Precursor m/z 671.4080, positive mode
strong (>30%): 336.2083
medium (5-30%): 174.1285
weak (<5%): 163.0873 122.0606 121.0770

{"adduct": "[2M+H]+", "formula": "C21H25N3O", "precursor_ion": "C42H51N6O2+", "rdbe": "11", "smiles": "Cc1ncc(C(=O)N2CCC(c3ccccc3)CC2C)c(C2CC2)n1", "instrument": "Bruker timsTOF Pro 2", "collision_energy": "stepped 20/40/60 eV", "ccs": "276.1"}
